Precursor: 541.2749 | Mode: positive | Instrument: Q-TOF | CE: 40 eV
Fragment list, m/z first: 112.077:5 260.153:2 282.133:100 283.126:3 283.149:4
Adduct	[2M+Na]+
Formula	C13H17N5O
Fragments	282.133 C13H17N5NaO+
Smiles	c1(CCC(=O)Nc2ncnn2C(C)C)ccncc1
